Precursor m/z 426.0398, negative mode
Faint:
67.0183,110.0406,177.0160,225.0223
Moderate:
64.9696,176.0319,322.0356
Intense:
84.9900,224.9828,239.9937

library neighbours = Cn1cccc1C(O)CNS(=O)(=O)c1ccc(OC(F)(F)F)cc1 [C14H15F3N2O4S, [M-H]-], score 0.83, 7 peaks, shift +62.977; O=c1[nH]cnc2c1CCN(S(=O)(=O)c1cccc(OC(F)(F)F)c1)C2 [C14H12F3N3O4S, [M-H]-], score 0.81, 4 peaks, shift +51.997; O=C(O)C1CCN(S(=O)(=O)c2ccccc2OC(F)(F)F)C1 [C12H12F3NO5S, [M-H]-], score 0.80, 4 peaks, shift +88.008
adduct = [M+Cl]-
formula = C16H16F3NO5S
smiles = FC(F)(F)Oc1ccc(S(=O)(=O)NCC(O)(c2ccco2)C2CC2)cc1
instrument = Orbitrap ID-X
collision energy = 60% (normalized)
